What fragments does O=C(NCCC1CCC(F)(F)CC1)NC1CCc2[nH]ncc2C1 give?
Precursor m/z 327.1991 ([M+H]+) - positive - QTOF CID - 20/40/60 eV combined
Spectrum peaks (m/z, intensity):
77.039|4
79.055|4
80.050|2
81.045|3
94.066|15
104.050|3
107.086|3
121.077|100
138.103|32
144.119|4
164.083|13
307.194|47
327.200|64
CCS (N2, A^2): 173.4
